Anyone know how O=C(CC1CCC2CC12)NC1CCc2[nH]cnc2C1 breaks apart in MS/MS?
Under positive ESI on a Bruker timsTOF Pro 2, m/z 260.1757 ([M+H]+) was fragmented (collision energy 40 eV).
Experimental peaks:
>30%: 94.066; 121.076
5-30%: 77.039; 81.070; 104.050; 119.061
<5%: 67.055; 79.055; 80.050; 95.061; 138.103; 164.082
